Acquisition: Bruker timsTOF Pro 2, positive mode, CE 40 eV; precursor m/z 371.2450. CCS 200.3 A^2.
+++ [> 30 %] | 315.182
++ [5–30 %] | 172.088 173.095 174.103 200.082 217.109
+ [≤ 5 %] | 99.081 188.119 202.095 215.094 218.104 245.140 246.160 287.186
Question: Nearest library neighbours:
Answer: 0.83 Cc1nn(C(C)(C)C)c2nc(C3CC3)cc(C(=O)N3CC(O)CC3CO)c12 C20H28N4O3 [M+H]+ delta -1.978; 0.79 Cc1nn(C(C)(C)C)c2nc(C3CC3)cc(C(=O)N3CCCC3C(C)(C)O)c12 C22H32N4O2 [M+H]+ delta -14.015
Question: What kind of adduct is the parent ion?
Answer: [M+H]+
Question: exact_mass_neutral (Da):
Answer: 370.2369
Question: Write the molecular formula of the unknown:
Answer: C21H30N4O2
Question: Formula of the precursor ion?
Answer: C21H31N4O2+
Question: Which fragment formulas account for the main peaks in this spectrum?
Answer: 315.182 C17H23N4O2+, 217.109 C11H13N4O+, 200.082 C11H10N3O+
Question: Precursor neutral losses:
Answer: C4H8 (butene) to 315.182
Question: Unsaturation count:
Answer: 9
Question: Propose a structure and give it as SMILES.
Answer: c1(C(=O)NC(C)C2CCCO2)cc(C2CC2)nc2c1c(C)nn2C(C)(C)C
